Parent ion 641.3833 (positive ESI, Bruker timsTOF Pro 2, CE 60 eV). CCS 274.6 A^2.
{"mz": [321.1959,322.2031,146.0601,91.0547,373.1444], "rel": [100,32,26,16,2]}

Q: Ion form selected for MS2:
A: [2M+H]+
Q: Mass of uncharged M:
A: 320.1889
Q: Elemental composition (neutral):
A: C21H24N2O
Q: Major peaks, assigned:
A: 321.1959 C21H25N2O+, 146.0601 C9H8NO+, 91.0547 C7H7+
Q: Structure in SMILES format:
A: O=C(c1ccc2c(c1)CNC2)N1CCC(Cc2ccccc2)CC1
